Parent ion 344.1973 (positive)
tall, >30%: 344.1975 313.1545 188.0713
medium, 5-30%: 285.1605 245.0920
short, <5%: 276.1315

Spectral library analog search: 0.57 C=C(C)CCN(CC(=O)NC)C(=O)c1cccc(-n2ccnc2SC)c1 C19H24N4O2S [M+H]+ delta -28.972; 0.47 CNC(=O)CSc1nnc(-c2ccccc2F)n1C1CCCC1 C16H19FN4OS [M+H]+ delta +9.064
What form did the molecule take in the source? [M+H]+
Anyone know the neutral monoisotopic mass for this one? 343.1896
So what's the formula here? C19H25N3O3
Can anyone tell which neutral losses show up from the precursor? CH5N (methylamine) to 313.1545
What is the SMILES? C=C(C)CCN(CC(=O)NC)C(=O)c1ccc2c(c1)CCC(=O)N2C
Instrument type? Bruker timsTOF Pro 2
CE: 20 eV
Collision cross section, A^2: 187.4
